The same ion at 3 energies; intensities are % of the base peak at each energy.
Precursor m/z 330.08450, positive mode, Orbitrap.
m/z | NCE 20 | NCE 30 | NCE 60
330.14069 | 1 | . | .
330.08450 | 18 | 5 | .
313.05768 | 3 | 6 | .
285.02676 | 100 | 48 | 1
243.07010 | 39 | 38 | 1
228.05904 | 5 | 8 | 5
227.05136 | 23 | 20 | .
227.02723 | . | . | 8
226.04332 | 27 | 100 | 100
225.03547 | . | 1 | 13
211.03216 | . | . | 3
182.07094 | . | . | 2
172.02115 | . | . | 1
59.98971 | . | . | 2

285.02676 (C13H9N4S2+) is most intense at low collision energy but is overtaken by 226.04332 (C12H8N3S+) at high collision energy.
ADDUCT: [M+H]+
FORMULA: C15H15N5S2
SMILES: N(NC(=S)NCC)c1ncnc2scc(-c3ccccc3)c12
